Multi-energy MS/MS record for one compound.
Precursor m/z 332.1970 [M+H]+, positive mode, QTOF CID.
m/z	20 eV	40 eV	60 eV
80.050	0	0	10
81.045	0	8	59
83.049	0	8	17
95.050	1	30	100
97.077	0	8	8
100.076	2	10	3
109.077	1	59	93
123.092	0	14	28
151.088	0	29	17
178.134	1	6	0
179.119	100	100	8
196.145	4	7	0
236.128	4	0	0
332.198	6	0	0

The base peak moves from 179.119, C10H15N2O+, at the lowest energy to 95.050, C6H7O+, at the highest.
Question: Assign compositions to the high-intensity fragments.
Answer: 179.119 C10H15N2O+, 151.088 C8H11N2O+, 123.092 C7H11N2+, 109.077 C6H9N2+, 95.050 C6H7O+, 83.049 C5H7O+, 81.045 C4H5N2+, 80.050 C5H6N+
Question: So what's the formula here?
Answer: C18H25N3O3
Question: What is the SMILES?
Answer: N(C(=O)CCc1ccc(C)o1)C1CCCOC1c1cnn(CC)c1
